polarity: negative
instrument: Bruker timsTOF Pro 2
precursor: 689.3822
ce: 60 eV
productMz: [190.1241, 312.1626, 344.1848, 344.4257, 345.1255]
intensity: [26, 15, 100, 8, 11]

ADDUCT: [2M-H]-
FORMULA: C20H27NO4
PRECURSOR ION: C40H53N2O8-
RDBE: 8
GROUPS: carboxylic acid, amide, methoxy, benzene ring
NAME: rac-(1R,3S)-3-({[1-(2-methoxyphenyl)cyclopentyl]methyl}carbamoyl)cyclopentane-1-carboxylic acid
SMILES: C1CCCC1(CNC(=O)C1CCC(C(=O)O)C1)c1ccccc1OC
